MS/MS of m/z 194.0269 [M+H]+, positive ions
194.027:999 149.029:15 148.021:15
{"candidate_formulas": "C9H7NO2S (-0.7 ppm), C7HF2N5 (-2.0 ppm), C4H8ClN5S (+3.8 ppm), C6H5F2NO4 (+5.0 ppm)", "formula": "C9H7NO2S", "smiles": "O=C(O)Cc1ccc2ncsc2c1", "instrument": "Orbitrap ID-X", "collision_energy": "20% (normalized)"}
